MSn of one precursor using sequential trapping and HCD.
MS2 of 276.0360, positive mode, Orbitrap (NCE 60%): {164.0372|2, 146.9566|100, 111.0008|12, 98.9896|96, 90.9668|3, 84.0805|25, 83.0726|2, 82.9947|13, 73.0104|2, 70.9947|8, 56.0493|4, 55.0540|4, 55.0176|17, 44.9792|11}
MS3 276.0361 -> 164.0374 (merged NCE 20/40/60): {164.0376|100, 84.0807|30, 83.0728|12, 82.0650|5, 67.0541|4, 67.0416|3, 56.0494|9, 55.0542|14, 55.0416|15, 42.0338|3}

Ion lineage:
C10H14NO4S2+ -(C5H4OS)-> C5H10NO3S+
1. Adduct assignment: [M+H]+
2. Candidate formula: C10H13NO4S2
3. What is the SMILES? S(=O)(=O)(c1cccs1)N1CCCCC1C(=O)O
